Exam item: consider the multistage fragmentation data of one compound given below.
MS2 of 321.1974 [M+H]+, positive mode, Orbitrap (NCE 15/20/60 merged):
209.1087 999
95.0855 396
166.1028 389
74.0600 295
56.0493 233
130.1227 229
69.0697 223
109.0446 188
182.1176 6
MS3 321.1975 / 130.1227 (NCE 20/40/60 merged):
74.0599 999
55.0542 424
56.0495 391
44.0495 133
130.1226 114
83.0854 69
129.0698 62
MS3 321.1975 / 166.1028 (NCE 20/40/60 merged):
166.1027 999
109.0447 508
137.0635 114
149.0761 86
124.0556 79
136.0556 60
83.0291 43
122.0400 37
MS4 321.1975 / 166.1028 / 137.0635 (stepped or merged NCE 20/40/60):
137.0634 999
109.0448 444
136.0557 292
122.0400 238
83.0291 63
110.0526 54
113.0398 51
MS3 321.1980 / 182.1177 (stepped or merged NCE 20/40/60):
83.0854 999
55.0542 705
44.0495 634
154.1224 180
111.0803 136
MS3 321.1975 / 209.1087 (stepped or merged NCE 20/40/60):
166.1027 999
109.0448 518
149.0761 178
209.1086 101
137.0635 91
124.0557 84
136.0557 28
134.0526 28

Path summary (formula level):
C18H26FN2O2+, minus C11H10FNO gives C7H16NO+
C18H26FN2O2+, minus C8H13NO2 gives C10H13FN+, minus C2H5 gives C8H8FN+
C18H26FN2O2+, minus C8H10FN gives C10H16NO2+
C18H26FN2O2+, minus C7H12O gives C11H14FN2O+
Chemical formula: C18H25FN2O2. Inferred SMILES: CC1(C)CC(NC(=O)NCC2(c3ccc(F)cc3)CC2)CCO1. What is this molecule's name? 1-(2,2-dimethyloxan-4-yl)-3-{[1-(4-fluorophenyl)cyclopropyl]methyl}urea.
